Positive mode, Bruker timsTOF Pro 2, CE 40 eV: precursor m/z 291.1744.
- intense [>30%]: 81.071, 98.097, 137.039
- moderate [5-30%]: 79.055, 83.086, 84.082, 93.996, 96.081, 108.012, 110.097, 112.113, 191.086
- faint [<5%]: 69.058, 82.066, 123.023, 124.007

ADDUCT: [M+H]+
NEUTRAL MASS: 290.1664
PRECURSOR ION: C13H27N2O3S+
FRAGMENTS: 98.097 C6H12N+, 83.086 C6H11+, 81.071 C6H9+
FORMULA: C13H26N2O3S
SMILES: CN(C1CCCCC1)S(=O)(=O)N1CCCC(O)CC1
